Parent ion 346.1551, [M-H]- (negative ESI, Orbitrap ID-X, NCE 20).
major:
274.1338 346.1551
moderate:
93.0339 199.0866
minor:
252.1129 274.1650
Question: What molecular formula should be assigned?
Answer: C21H21N3O2
Question: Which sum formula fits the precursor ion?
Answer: C21H20N3O2-
Question: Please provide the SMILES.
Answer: CC(Oc1ccccc1)C(=O)Nc1cccc(-c2cnc3n2CCC3)c1
